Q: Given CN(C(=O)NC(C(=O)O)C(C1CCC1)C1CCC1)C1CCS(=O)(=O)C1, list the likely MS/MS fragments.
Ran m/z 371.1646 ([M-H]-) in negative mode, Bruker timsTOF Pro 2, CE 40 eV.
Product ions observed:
intense: 196.135 [C11H18NO2-]
moderate: 179.108 [C11H15O2-], 222.113 [C12H16NO3-]
faint: 120.082 [C8H10N-], 148.113 [C10H14N-]
